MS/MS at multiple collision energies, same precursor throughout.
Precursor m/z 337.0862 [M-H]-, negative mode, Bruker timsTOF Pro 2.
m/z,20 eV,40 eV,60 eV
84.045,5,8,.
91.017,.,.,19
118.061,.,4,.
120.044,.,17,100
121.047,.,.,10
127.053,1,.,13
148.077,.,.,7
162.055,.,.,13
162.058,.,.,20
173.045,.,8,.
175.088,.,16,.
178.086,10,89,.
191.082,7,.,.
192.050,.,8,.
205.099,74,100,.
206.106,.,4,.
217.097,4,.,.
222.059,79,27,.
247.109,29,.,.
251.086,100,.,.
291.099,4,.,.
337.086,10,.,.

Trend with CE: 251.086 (C12H15N2O2S-) dominant early, 120.044 (C7H6NO-) dominant late.
Question: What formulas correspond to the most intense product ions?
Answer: 251.086 C12H15N2O2S-; 247.109 C13H15N2O3-; 222.059 C11H12NO2S-; 205.099 C11H13N2O2-; 178.086 C10H12NO2-; 162.055 C9H8NO2-; 127.053 C5H7N2O2-; 120.044 C7H6NO-
Question: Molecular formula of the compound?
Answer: C15H18N2O5S
Question: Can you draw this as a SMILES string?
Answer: COc1ccc(CNC(=O)C2CSCN2C(C)=O)cc1C(=O)O
